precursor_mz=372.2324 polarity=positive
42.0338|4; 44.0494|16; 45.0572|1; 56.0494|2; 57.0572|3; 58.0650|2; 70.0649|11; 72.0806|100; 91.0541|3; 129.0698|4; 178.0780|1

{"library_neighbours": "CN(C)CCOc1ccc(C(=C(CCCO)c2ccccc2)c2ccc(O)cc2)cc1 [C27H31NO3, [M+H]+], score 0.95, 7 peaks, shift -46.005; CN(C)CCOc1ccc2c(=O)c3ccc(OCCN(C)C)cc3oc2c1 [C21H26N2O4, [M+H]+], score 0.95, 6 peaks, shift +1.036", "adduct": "[M+H]+", "formula": "C26H29NO", "fragments": "129.0698 C10H9+; 72.0806 C4H10N+; 70.0649 C4H8N+; 44.0494 C2H6N+; 42.0338 C2H4N+", "class": "Stilbenes", "np_class": "Shikimates and Phenylpropanoids; Flavonoids", "smiles": "CCC(=C(c1ccccc1)c1ccc(OCCN(C)C)cc1)c1ccccc1", "name": "tamoxifen", "reported_from": "Streptomyces nigra, Aspergillus sclerotiorum", "instrument": "Orbitrap ID-X", "collision_energy": "NCE 60"}
